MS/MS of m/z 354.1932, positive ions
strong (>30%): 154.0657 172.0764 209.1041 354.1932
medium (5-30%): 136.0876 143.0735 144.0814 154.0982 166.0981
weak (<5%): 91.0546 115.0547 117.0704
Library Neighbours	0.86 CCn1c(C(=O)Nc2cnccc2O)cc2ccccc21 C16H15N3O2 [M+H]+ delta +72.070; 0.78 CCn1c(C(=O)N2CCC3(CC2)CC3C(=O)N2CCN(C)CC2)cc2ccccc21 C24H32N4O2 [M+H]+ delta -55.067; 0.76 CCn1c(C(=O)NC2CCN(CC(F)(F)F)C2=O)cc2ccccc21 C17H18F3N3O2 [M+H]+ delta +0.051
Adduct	[M+H]+
Neutral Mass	353.1852
Formula	C19H23N5O2
Smiles	CCn1c(C(=O)NCC2CCOC2c2nnc(C)[nH]2)cc2ccccc21
Instrument	Bruker timsTOF Pro 2
Collision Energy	stepped 20/40/60 eV
Ccs	187.7
